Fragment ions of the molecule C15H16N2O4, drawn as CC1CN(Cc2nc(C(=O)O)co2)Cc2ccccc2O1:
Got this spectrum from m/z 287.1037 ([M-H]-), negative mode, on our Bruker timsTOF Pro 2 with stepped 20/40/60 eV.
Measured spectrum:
96.046	351
97.041	160	C4H5N2O-
107.050	52	C7H7O-
122.048	31
137.072	999	C7H9N2O-
243.114	899	C14H15N2O2-
287.105	208	C15H15N2O4-
Ion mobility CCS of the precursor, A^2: 176.1
